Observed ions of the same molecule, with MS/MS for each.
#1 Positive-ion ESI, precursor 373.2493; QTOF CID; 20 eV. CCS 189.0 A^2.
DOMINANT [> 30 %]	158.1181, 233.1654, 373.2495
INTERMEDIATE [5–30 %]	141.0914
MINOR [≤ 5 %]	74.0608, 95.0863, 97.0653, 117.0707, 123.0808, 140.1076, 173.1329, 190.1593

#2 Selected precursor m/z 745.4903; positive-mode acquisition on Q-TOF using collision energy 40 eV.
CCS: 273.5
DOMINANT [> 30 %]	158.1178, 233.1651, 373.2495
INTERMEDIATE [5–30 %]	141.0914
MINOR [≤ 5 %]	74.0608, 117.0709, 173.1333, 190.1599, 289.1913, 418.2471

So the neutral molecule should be 372.2420 from 373.2493 as [M+H]+, 372.2415 from 745.4903 as [2M+H]+.
- MolecularFormula: C22H32N2O3
- Fragmentation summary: from the [M+H]+ precursor, 233.1654 C14H21N2O+, 158.1181 C8H16NO2+, 141.0914 C8H13O2+, 117.0707 C9H9+, 74.0608 C3H8NO+
- Annotated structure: CC(C)C1CC(CNC(=O)NC2CCOC3(CCOC3)C2)c2ccccc21
